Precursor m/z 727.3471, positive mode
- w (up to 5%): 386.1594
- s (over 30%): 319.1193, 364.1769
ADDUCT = [2M+H]+
FORMULA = C20H21N5O2
FRAGMENTS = 364.1769 C20H22N5O2+; 319.1193 C18H15N4O2+
SMILES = CCNC(=O)c1ccc(C)c(NC(=O)c2ccc(-c3ncn(C)n3)cc2)c1
INSTRUMENT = Bruker timsTOF Pro 2
COLLISION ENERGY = 40 eV
CCS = 273.4
